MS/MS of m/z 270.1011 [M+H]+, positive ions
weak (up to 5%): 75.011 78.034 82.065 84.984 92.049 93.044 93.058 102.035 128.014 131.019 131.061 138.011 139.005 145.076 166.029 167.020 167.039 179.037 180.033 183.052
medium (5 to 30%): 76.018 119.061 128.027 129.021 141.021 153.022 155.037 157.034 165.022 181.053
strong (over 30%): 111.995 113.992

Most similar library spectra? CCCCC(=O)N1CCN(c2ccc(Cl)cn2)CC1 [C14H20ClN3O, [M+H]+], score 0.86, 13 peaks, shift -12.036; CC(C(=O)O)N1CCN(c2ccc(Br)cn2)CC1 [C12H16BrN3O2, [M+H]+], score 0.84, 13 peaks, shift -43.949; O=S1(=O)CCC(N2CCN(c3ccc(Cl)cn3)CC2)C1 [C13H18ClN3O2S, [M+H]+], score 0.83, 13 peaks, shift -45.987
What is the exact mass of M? 269.0931
Formulas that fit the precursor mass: C12H16ClN3O2 (+2.7 ppm), C10H20FNO2S2 (+7.0 ppm), C13H11N5O2 (+9.5 ppm); 21 CHNOPSFCl formulas within 10 ppm
Deduce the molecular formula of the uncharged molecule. C12H16ClN3O2
Peak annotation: 155.037 C7H8ClN2+; 153.022 C7H6ClN2+; 119.061 C7H7N2+; 111.995 C5H3ClN+; 76.018 C5H2N+
Groups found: carboxylic acid; tertiary amine; pyridine; piperazine; aryl chloride
Compound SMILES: O=C(O)CCN1CCN(c2ccc(Cl)cn2)CC1
Identified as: 3-[4-(5-chloropyridin-2-yl)piperazin-1-yl]propanoic acid
MS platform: Bruker timsTOF Pro 2
CE: 60 eV
CCS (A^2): 161.7
